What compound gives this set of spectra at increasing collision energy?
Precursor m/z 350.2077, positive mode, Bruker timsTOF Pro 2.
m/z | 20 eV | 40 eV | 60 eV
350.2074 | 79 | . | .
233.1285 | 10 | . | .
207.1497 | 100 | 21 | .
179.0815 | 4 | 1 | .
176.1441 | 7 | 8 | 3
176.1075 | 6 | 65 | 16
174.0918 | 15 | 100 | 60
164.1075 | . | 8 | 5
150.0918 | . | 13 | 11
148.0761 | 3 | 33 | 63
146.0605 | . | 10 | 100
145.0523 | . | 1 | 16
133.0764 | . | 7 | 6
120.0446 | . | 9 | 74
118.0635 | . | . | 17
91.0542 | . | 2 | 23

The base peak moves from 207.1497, C12H19N2O+, at the lowest energy to 146.0605, C9H8NO+, at the highest.
- In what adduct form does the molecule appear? [M+H]+
- Major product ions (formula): 233.1285 C13H17N2O2+; 207.1497 C12H19N2O+; 176.1075 C11H14NO+; 174.0918 C11H12NO+; 150.0918 C9H12NO+; 148.0761 C9H10NO+; 146.0605 C9H8NO+; 145.0523 C9H7NO+
- Formula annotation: C18H27N3O4
- Any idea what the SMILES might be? CCN1CC(CN(C)C(=O)NCC2COCCO2)Oc2ccccc21
